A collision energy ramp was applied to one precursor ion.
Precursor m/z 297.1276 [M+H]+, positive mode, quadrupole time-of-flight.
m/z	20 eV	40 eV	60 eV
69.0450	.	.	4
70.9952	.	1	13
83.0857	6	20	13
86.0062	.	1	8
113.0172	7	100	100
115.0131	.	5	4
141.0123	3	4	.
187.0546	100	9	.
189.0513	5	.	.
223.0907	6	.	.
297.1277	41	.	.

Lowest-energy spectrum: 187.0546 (C7H11N2O2S+) on top. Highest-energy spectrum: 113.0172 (C4H5N2S+) on top.
Fragments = 187.0546 C7H11N2O2S+; 113.0172 C4H5N2S+; 83.0857 C6H11+
Formula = C14H20N2O3S
Smiles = CCOC(=O)Cc1csc(NC(=O)C2CCCCC2)n1
Name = ethyl 2-(2-cyclohexaneamido-1,3-thiazol-4-yl)acetate
